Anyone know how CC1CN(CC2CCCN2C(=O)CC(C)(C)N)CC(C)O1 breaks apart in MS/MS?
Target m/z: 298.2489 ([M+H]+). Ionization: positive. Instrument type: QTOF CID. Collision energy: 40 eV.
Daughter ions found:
strong (>30%): 84.0809 [C5H10N+] 126.0919 [C7H12NO+]
medium (5-30%): 166.1234 [C10H16NO+]
weak (<5%): 83.0495 [C5H7O+] 241.1921 [C13H25N2O2+]
